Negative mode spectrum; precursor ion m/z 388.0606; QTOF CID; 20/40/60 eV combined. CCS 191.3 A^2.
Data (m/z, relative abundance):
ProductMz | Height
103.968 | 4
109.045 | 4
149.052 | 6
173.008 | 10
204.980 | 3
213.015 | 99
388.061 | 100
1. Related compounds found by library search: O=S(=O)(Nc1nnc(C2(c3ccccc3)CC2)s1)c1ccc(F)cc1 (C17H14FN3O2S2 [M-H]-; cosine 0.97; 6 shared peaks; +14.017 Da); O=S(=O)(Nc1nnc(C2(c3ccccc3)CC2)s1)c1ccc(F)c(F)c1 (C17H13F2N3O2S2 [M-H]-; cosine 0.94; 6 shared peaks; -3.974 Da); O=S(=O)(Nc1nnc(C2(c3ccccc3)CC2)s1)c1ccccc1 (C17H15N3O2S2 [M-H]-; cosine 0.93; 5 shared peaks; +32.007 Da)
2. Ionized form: [M-H]-
3. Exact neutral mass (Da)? 389.0668
4. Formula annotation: C18H16FN3O2S2
5. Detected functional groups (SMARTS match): sulfonamide; benzene ring; aryl fluoride
6. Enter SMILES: Cc1cc(S(=O)(=O)Nc2nnc(C3(c4ccccc4)CC3)s2)ccc1F
7. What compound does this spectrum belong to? 4-fluoro-3-methyl-N-[5-(1-phenylcyclopropyl)-1,3,4-thiadiazol-2-yl]benzene-1-sulfonamide
